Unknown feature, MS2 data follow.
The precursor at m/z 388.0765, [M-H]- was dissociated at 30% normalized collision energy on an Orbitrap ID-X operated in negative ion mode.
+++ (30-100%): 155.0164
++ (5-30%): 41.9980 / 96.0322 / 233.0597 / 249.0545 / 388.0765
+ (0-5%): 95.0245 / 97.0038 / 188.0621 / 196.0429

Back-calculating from [M-H]-, 388.0765 + 1.0073 yields a neutral mass of 389.0838 Da.
Of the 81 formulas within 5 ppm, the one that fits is C18H16FN3O4S (-2.0 ppm, RDBE 12).
Fragment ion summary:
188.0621 C10H7FN3-, loss of C8H8O4S
96.0322 C4H4N2O-, loss of C14H11FNO3S
95.0245 C4H3N2O-, loss of C14H12FNO3S
41.9980 CNO-, loss of C17H15FN2O3S; cyanate
Structure: Cc1ccc(S(=O)(=O)n2ccn(CC(=O)Nc3cccc(F)c3)c2=O)cc1 (C18H16FN3O4S).
Exact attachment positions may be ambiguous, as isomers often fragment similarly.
